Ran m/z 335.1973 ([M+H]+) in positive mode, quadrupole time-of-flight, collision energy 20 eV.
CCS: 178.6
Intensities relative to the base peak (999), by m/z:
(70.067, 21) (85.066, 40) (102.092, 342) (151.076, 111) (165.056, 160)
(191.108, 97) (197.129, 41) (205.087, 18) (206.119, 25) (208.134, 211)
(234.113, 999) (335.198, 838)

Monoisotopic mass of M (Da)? 334.1893. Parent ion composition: C18H27N2O4+. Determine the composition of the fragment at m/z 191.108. C12H15O2+. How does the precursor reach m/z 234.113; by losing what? C5H11NO. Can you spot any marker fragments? 70.067 = pyrrolinium (proline/pyrrolidine immonium). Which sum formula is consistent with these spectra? C18H26N2O4. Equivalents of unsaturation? 7. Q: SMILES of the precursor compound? c1(OC)ccc(OC)c(C2CCCN2C(=O)NCC2CCCO2)c1. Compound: 2-(2,5-dimethoxyphenyl)-N-[(oxolan-2-yl)methyl]pyrrolidine-1-carboxamide.
